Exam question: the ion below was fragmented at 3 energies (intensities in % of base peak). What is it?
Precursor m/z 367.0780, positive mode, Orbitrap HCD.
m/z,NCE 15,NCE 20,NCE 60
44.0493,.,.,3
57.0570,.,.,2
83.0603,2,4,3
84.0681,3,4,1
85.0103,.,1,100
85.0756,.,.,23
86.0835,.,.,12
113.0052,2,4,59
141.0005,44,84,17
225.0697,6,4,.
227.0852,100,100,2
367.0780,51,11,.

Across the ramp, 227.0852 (C10H15N2O2S+) is the base peak at the low end and 85.0103 (C4H5S+) at the high end.
{"adduct": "[M+H]+", "formula": "C16H18N2O4S2", "smiles": "S(=O)(=O)(c1ccccc1)N1CCN(C(C(=O)O)c2ccsc2)CC1"}
